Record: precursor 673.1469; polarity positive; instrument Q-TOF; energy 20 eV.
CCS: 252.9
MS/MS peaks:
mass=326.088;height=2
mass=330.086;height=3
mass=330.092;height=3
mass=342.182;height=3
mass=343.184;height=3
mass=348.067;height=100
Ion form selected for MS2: [2M+Na]+. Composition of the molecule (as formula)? C18H15NO3S. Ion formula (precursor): C36H30N2NaO6S2+. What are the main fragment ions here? 348.067 C18H15NNaO3S+.
